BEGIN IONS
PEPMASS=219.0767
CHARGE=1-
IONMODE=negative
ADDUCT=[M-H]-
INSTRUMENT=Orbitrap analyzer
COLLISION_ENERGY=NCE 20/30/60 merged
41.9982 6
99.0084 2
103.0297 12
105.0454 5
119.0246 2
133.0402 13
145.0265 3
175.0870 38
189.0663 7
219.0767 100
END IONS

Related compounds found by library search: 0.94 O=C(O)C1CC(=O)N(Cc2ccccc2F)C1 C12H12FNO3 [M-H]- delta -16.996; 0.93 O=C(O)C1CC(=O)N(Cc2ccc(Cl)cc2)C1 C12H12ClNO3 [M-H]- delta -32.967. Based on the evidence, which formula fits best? C11H12N2O3. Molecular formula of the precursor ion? C11H11N2O3-. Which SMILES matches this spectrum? O=C(O)C1CC(=O)N(Cc2cccnc2)C1.
